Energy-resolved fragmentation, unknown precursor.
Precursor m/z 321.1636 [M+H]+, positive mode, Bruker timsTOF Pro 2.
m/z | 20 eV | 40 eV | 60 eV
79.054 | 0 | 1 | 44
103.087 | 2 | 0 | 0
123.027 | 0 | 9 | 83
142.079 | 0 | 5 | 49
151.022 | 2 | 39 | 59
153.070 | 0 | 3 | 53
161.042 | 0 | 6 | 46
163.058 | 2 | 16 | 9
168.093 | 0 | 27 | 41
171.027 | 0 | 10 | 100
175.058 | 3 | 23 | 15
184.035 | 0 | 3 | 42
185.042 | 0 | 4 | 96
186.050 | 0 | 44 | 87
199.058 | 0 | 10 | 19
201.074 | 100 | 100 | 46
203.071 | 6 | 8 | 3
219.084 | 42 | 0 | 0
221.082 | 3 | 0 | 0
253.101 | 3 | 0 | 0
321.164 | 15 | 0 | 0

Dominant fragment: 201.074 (C13H13S+) at low energy, 171.027 (C11H7S+) at high energy.
1. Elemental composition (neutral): C17H24N2O2S
2. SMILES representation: CC(=O)NCCNC(=O)c1cc(C)ccc1SC1CCCC1
